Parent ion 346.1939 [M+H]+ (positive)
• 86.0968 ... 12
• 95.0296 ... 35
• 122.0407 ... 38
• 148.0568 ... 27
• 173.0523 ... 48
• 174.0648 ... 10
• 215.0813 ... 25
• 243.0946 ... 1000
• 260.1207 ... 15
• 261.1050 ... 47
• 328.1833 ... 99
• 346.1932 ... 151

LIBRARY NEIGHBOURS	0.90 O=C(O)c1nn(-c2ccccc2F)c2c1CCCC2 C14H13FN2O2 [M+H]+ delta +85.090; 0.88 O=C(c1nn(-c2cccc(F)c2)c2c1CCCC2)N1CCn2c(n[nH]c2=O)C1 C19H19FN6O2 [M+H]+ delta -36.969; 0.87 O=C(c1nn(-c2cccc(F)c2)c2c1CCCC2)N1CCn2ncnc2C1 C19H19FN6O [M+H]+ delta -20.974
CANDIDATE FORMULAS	C13H30Cl2FN5 (+1.1 ppm), C19H24FN3O2 (+4.0 ppm), C16H28ClF4N (+5.7 ppm), C18H32ClNOS (-7.8 ppm); 39 CHNOPSFCl formulas within 10 ppm
FORMULA	C19H24FN3O2
FRAGMENTS	328.1833 C19H23FN3O+; 243.0946 C14H12FN2O+; 173.0523 C10H6FN2+; 95.0296 C6H4F+
GROUPS	amide; alcohol; benzene ring; pyrazole; aryl fluoride
SMILES	CCCC(O)CNC(=O)c1nn(-c2ccc(F)cc2)c2c1CCCC2
INSTRUMENT	Bruker timsTOF Pro 2
COLLISION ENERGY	stepped 20/40/60 eV
